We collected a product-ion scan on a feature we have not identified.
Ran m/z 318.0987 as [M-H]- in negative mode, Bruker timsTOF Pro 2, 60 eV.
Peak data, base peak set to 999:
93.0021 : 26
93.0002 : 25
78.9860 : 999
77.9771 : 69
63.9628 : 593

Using [M-H]-, the arithmetic 318.0987 + 1.0073 gives 319.1060 Da for M.
Candidates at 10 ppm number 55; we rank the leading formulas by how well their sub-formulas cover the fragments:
C9H17N7O4S -0.9 ppm, 100%
C11H20F3NO4S -1.7 ppm, 100%
C14H19F2NO3S +1.9 ppm, 100%
C14H22FNO2S2 -5.1 ppm, 100%
Fragment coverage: C14H19F2NO3S equals C9H17N7O4S. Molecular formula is C14H19F2NO3S (+1.9 ppm, RDBE 5).
Fragment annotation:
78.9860 CH3O2S-, loss of C13H15F2NO
77.9771 CH2O2S-, loss of C13H16F2NO
63.9628 O2S-, loss of C14H18F2NO
Verdict: N-[2-(3,4-difluorophenyl)propyl]-2-(propane-1-sulfonyl)acetamide, formula C14H19F2NO3S, SMILES CCCS(=O)(=O)CC(=O)NCC(C)c1ccc(F)c(F)c1.
